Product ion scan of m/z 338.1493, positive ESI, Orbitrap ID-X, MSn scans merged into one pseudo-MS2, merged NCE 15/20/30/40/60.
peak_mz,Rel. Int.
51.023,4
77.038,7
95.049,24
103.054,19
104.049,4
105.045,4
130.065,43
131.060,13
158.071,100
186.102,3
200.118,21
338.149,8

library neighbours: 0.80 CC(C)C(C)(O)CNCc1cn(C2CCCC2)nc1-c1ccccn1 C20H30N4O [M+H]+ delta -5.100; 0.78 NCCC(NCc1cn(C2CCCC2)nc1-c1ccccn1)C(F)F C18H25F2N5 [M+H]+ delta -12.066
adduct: [M+H]+
candidate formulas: C11H23N5O5S (+0.1 ppm), C19H19N3O3 (-1.8 ppm), C19H22ClF2N (+3.4 ppm), C12H24FN5OS2 (+4.1 ppm), C14H22F3N3OS (-4.6 ppm); 25 CHNOPSFCl formulas within 5 ppm
formula: C19H19N3O3
precursor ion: C19H20N3O3+
fragments: 200.118 C12H14N3+, 158.071 C9H8N3+, 95.049 C6H7O+, 77.038 C6H5+
smiles: CC(C)n1nccc1-c1ncccc1COc1cccc(O)c1C=O
name: Voxelotor
